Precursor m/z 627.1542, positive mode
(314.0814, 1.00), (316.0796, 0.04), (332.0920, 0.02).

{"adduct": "[2M+H]+", "formula": "C15H12ClN5O", "instrument": "Bruker timsTOF Pro 2", "collision_energy": "20 eV", "ccs": "251.0"}
